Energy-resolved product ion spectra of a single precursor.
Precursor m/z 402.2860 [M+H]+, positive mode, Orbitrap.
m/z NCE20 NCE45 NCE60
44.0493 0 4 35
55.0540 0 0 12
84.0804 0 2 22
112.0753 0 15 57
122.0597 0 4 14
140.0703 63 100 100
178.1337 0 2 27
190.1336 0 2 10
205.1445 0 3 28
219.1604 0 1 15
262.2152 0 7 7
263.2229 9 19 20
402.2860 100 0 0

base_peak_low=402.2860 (C22H36N5O2+); base_peak_high=140.0703 (C7H10NO2+)
fragments	263.2229 C15H27N4+; 219.1604 C12H19N4+; 205.1445 C11H17N4+; 190.1336 C11H16N3+; 178.1337 C10H16N3+; 140.0703 C7H10NO2+; 122.0597 C7H8NO+; 112.0753 C6H10NO+
formula	C22H35N5O2
smiles	Cc1cc(CN(CC(C)C)C(=O)C2CCN(C)C(=O)C2)nc(N2CCCCC2)n1
